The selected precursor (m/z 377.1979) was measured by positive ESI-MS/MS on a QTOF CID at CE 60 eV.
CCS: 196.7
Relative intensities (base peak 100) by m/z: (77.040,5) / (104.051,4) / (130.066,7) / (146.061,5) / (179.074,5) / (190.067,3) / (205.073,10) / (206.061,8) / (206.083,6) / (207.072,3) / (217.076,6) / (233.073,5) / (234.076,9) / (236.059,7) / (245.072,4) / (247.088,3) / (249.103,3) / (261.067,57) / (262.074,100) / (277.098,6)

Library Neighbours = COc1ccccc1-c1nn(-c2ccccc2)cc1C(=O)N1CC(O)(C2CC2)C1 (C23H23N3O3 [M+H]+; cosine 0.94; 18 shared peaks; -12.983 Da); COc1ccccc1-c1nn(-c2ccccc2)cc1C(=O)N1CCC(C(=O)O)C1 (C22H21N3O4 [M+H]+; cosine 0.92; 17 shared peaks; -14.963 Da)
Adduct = [M+H]+
Formula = C22H24N4O2
Smiles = COc1ccccc1-c1nn(-c2ccccc2)cc1C(=O)NCC1CCCN1
Name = 3-(2-methoxyphenyl)-1-phenyl-N-[(pyrrolidin-2-yl)methyl]-1H-pyrazole-4-carboxamide
